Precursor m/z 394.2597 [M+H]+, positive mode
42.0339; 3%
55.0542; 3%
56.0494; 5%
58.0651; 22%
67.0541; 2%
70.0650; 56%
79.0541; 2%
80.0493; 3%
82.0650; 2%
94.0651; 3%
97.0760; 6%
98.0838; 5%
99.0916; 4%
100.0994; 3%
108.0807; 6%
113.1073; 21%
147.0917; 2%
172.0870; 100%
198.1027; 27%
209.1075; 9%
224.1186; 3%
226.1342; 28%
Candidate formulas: C15H35N7O3S (+0.5 ppm), C15H32F5N5O (-0.7 ppm), C23H31N5O (-1.1 ppm); 13 CHNOPSFCl formulas within 5 ppm
Give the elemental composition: C23H31N5O
Write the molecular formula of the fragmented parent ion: C23H32N5O+
Annotate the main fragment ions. 226.1342 C14H16N3+, 198.1027 C12H12N3+, 172.0870 C10H10N3+, 70.0650 C4H8N+, 58.0651 C3H8N+
Tentative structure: CN1CCN(CC#CCOC2CCN(c3nc4c(cc3C#N)CCC4)CC2)CC1
Instrument: Orbitrap ID-X
Energy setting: 60% (normalized)
